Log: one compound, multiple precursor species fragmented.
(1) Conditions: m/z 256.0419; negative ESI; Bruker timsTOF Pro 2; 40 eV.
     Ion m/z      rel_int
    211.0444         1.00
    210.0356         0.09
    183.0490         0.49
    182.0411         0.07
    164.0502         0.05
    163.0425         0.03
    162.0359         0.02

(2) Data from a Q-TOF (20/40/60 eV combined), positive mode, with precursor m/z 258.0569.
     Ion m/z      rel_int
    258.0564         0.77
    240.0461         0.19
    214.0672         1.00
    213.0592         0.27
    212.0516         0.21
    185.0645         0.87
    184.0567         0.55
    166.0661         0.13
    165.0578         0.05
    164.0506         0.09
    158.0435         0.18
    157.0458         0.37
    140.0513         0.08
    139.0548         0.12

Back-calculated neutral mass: 257.0492 from 256.0419 as [M-H]-; 257.0496 from 258.0569 as [M+H]+.
1. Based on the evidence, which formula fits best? C14H8FNO3
2. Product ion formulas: from the [M+H]+ precursor, 214.0672 C13H9FNO+; 213.0592 C13H8FNO+; 212.0516 C13H7FNO+; 185.0645 C12H8FN+; 184.0567 C12H7FN+
3. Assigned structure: O=C(O)c1ccc2noc(-c3ccc(F)cc3)c2c1
